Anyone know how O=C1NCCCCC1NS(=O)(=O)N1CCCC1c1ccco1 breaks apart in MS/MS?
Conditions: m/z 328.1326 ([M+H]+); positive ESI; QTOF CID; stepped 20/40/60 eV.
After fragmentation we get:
strong (>30%): 121.066 [C8H9O+] 138.093 [C8H12NO+] 191.050
medium (5-30%): 77.040 [C6H5+] 84.082 [C5H10N+] 91.055 [C7H7+] 93.071 [C7H9+] 95.050 [C6H7O+] 103.055 [C8H7+] 111.093 [C6H11N2+] 129.103 [C6H13N2O+] 163.055
weak (<5%): 79.055 [C6H7+] 94.069 136.077 [C8H10NO+] 145.004
Ion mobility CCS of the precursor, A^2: 166.7
